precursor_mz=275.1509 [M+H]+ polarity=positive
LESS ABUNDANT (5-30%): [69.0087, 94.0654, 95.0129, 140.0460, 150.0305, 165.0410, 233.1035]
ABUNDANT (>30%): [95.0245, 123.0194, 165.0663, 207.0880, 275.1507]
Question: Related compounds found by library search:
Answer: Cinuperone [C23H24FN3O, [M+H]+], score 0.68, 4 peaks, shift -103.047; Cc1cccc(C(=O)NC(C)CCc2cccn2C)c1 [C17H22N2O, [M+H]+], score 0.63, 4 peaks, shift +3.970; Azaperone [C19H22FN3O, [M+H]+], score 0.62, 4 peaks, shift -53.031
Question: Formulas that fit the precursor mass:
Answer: C9H21F3N4S (-1.0 ppm), C14H18N4O2 (+2.4 ppm), C14H26OS2 (+4.1 ppm), C13H23ClN2O2 (-4.3 ppm); 13 CHNOPSFCl formulas within 10 ppm
Question: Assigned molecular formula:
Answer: C14H18N4O2
Question: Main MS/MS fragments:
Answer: 233.1035 C11H13N4O2+, 207.0880 C9H11N4O2+, 165.0410 C6H5N4O2+, 95.0245 C4H3N2O+, 69.0087 C2HN2O+
Question: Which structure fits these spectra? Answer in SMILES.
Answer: CCCn1nc(-c2nc(C3CC3(C)C)no2)ccc1=O
Question: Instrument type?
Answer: Bruker timsTOF Pro 2
Question: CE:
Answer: 20/40/60 eV combined
Question: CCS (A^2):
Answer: 173.9
